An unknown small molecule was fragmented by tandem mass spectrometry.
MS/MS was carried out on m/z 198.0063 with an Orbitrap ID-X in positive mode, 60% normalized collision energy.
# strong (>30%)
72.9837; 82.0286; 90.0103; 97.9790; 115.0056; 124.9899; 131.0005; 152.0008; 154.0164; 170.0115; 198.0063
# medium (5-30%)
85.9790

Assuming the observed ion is [M+H]+, M is 198.0063 - 1.0073 = 196.9990 Da.
Accurate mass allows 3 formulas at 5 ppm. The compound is C7H4ClN3O2 (-0.9 ppm, 7 rings plus double bonds).
Fragment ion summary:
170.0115 C6H5ClN3O+, loss of carbon monoxide (CO)
154.0164 C6H5ClN3+, loss of carbon dioxide (CO2)
152.0008 C6H3ClN3+, loss of formic acid (or H2O + CO) (CH2O2)
Confirmed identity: 6-Chloroimidazo[1,2-a]pyrimidine-2-carboxylic acid, C7H4ClN3O2, O=C(O)c1cn2cc(Cl)cnc2n1
